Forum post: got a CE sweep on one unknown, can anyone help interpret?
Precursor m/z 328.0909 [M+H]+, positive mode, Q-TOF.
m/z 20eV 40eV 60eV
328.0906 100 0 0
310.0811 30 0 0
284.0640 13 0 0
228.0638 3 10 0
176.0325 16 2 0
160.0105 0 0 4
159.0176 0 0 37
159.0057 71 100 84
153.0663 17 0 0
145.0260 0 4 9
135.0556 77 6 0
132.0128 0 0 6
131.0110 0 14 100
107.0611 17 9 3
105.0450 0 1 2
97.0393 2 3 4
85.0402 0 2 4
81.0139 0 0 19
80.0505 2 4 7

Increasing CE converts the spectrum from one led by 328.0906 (C14H13F3N3O3+) to one led by 131.0110 (C6H2F3+).
Question: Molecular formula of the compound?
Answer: C14H12F3N3O3
Question: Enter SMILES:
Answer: O=C(NC1COCC1Oc1cn[nH]c1)c1cc(F)c(F)c(F)c1
